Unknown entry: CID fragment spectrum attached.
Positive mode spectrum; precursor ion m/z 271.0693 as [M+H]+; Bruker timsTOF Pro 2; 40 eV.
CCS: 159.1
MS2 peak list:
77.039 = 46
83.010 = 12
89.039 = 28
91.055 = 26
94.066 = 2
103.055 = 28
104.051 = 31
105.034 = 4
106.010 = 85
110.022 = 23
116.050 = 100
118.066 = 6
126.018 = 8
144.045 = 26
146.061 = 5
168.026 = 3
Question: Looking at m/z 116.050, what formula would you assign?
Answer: C8H6N+
Question: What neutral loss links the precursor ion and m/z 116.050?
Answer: C4H4F3NO2
Question: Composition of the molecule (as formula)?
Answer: C12H9F3N2O2
Question: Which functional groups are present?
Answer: amide; benzene ring; trifluoromethyl
Question: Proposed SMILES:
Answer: FC(F)(F)CNC(=O)c1cc(-c2ccccc2)no1
Question: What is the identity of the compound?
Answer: 3-phenyl-N-(2,2,2-trifluoroethyl)-1,2-oxazole-5-carboxamide
